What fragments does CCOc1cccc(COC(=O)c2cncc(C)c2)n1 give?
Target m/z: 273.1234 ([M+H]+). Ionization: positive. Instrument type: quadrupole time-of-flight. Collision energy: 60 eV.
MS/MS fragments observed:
strong (>30%): 80.0501 92.0500 93.0580
medium (5-30%): 77.0389 81.0338 91.0549 138.0559
weak (<5%): 65.0393 78.0344 91.0422 108.0441 108.0811 117.0571 124.0397 171.0930
CCS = 166.3
